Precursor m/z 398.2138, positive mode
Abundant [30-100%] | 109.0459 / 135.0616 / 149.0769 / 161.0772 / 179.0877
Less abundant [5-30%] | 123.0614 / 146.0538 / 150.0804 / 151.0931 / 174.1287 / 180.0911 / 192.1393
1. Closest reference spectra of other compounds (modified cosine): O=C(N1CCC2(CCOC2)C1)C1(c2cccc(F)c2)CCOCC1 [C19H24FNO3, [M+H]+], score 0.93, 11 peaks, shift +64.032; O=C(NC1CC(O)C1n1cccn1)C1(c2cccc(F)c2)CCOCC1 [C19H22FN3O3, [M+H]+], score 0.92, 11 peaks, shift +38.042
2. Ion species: [M+H]+
3. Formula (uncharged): C24H28FNO3
4. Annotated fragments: 179.0877 C11H12FO+, 161.0772 C11H10F+, 149.0769 C10H10F+
5. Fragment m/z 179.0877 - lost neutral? C13H17NO2
6. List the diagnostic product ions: 109.0459 = fluorobenzyl
7. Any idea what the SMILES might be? O=C(N1CCC(c2ccccc2)C(CO)C1)C1(c2cccc(F)c2)CCOCC1
8. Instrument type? Bruker timsTOF Pro 2
9. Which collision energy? 40 eV
10. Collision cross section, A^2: 190.8
